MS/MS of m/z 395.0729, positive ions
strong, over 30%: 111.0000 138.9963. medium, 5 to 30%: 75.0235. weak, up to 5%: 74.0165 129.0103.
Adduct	[M+H]+
Neutral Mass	394.0651
Candidate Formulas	C22H12F2O5 (+0.9 ppm), C19H17Cl2FN2O2 (+1.3 ppm), C23H10F4O2 (+10.0 ppm); 220 CHNOPSFCl formulas within 10 ppm
Formula	C19H17Cl2FN2O2
Precursor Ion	C19H18Cl2FN2O2+
Fragments	111.0000 C6H4Cl+
Groups	amide; benzene ring; piperidine; aryl fluoride; aryl chloride
Smiles	O=C(Nc1ccc(F)c(Cl)c1)C1CCN(C(=O)c2ccc(Cl)cc2)CC1
Instrument	Bruker timsTOF Pro 2
Collision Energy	60 eV
Ccs	195.1
